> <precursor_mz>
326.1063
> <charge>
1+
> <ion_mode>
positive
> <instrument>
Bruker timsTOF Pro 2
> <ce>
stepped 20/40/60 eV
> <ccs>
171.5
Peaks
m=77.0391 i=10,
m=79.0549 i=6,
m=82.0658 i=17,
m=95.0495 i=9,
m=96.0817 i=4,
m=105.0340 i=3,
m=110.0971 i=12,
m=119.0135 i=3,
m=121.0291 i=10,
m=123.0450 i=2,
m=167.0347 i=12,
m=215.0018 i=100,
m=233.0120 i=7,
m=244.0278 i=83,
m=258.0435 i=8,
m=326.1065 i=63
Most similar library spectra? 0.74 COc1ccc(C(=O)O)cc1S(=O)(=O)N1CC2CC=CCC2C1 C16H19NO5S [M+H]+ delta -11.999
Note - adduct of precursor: [M+H]+
Chemical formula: C15H19NO5S
Which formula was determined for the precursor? C15H20NO5S+
Substructure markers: 105.0340 = benzoyl; 77.0391 = phenyl
Structural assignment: C1CC(C=C)CCN1S(=O)(=O)c1ccc(C(=O)O)cc1OC
